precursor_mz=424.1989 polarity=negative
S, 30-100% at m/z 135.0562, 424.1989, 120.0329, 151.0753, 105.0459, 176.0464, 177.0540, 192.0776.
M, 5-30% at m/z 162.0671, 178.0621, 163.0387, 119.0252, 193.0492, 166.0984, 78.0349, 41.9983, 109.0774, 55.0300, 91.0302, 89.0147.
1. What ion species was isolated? [M-H]-
2. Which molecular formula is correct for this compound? C22H27N5O4
3. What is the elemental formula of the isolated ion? C22H26N5O4-
4. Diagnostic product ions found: 41.9983 = cyanate
5. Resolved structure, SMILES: Cn1c(=O)c2cc(C(=O)Nc3ccc(CCN4CCOCC4)cc3)n(C)c2n(C)c1=O
6. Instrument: Orbitrap ID-X, MSn scans merged into one pseudo-MS2
7. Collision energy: NCE 20/40/45/60 merged
